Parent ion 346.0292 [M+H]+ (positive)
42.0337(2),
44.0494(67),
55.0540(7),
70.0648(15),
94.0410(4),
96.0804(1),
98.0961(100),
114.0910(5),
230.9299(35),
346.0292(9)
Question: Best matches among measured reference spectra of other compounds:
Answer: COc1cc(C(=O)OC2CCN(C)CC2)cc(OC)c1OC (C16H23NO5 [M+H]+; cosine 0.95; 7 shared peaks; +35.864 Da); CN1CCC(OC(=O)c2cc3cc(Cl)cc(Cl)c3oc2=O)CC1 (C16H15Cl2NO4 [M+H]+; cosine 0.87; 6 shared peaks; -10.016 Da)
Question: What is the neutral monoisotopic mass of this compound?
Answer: 345.0226
Question: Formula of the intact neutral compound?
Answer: C13H16INO2
Question: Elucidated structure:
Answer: CN1CCC(OC(=O)c2ccccc2I)CC1
Question: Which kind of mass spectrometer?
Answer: Orbitrap ID-X
Question: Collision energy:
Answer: NCE 45
